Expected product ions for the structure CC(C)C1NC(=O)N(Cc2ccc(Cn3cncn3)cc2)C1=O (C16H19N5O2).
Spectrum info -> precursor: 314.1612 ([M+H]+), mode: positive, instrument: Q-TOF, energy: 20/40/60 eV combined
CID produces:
314.162 43 C16H20N5O2+
245.129 999 C14H17N2O2+
146.061 199 C9H8NO+
128.050 39 C9H6N+
119.057 24
118.066 49 C8H8N+
103.055 25 C8H7+
91.055 160 C7H7+
